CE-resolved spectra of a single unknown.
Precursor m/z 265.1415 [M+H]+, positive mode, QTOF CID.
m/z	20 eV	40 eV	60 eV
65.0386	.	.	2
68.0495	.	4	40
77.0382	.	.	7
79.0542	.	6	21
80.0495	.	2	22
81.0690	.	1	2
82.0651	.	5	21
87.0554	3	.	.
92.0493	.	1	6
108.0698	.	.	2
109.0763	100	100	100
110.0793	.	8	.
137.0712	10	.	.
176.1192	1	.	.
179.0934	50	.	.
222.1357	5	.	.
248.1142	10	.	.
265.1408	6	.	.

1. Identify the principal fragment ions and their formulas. 179.0934 C8H11N4O+, 109.0763 C6H9N2+, 80.0495 C5H6N+
2. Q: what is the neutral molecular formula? C11H16N6O2
3. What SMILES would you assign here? Cc1cc(C)n(Cc2nc(C(C)NC(N)=O)no2)n1
